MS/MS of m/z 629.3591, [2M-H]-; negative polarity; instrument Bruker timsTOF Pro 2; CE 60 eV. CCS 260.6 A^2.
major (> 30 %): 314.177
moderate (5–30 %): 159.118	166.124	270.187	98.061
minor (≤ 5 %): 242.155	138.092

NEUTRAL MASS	315.1834
PRECURSOR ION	C38H49N2O6-
FRAGMENTS	314.177 C19H24NO3-; 166.124 C10H16NO-; 159.118 C12H15-
FORMULA	C19H25NO3
RDBE	8
GROUPS	carboxylic acid; amide; benzene ring; piperidine
SMILES	O=C(O)CC(c1ccccc1)C1CCN(C(=O)C2CCC2)CC1
